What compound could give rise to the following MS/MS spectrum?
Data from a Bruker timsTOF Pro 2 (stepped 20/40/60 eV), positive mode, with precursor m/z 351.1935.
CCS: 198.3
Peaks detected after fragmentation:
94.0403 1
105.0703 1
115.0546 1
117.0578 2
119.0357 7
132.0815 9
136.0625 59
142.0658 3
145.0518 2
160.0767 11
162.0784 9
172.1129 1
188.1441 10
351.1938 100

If [M+H]+ is correct, the neutral compound is 351.1935 - 1.0073 = 350.1862 Da.
42 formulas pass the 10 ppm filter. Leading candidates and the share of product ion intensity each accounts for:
C16H23FN6O2 -1.2 ppm, 100%
C19H22N6O +2.0 ppm, 100%
C16H26N6OS -7.6 ppm, 100%
Result: C19H22N6O (+2.0 ppm, RDBE 12). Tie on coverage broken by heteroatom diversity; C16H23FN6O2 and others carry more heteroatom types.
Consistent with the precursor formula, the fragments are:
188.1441 C13H18N+, loss of C6H5N5O
162.0784 C7H8N5+, loss of C12H15NO
160.0767 C10H10NO+, loss of C9H13N5
136.0625 C5H6N5+, loss of C14H17NO; protonated adenine
132.0815 C9H10N+, loss of C10H13N5O
Compound: C(=O)(Nc1ccc2c(c1)CCCCC2)C(C)n1cnc2c(N)ncnc21; Formula: C19H22N6O
